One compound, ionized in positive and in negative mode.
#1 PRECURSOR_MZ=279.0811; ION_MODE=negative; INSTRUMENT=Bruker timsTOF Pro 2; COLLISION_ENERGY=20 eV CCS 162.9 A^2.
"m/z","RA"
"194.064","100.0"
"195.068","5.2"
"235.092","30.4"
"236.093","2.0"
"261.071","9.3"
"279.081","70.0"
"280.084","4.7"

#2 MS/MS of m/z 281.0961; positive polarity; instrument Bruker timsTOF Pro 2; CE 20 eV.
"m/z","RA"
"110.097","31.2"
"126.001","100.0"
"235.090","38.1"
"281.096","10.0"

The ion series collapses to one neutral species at 280.0884 from 279.0811 as [M-H]-; 280.0888 from 281.0961 as [M+H]+.
Formula: C13H16N2O3S
Fragments: from the [M-H]- precursor, 261.071 C13H13N2O2S-, 235.092 C12H15N2OS-, 194.064 C10H12NOS-
Smiles: Cc1nscc1C(=O)N1CC2CCCC2C1C(=O)O
